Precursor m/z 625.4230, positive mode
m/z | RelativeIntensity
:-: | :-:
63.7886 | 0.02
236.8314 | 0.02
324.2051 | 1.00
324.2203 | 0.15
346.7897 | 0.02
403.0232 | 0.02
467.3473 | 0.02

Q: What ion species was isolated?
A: [2M+Na]+
Q: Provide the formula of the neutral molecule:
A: C18H27N3O
Q: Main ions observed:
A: 324.2051 C18H27N3NaO+
Q: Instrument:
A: Bruker timsTOF Pro 2
Q: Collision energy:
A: 40 eV
Q: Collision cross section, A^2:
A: 273.4
